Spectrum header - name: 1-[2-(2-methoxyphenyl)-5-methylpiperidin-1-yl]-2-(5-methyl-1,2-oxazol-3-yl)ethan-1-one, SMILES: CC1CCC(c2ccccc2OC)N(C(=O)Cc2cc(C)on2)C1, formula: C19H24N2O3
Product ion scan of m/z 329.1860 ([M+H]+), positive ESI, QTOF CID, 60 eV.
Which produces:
W ≤ 5 %: [93.0704 [C7H9+] 132.0576 [C9H8O+]]
M 5–30 %: [96.0448 [C5H6NO+] 115.0547 [C9H7+] 121.0652 [C8H9O+] 124.0400 [C6H6NO2+] 147.0812 [C10H11O+]]
S > 30 %: [91.0547 [C7H7+]]
Collision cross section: 176.6
